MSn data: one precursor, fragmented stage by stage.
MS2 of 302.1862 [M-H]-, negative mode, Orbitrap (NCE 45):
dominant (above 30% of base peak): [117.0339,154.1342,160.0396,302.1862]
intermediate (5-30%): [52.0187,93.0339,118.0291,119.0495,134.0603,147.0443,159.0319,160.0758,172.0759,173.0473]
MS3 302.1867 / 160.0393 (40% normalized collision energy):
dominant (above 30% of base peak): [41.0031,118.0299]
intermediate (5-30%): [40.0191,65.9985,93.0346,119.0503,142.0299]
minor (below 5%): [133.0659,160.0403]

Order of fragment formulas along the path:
C17H24N3O2-, minus C8H18N2 gives C9H6NO2-
Q: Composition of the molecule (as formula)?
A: C17H25N3O2
Q: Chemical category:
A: Phenylpropanoids and polyketides / Coumarins and derivatives
Q: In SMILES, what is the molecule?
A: c1cccc2c(NCCCNCCCN(C)C)cc(=O)oc12
